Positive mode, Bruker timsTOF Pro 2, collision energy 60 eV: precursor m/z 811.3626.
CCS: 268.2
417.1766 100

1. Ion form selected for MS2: [2M+Na]+
2. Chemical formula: C21H25F3N2O2
3. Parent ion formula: C42H50F6N4NaO4+
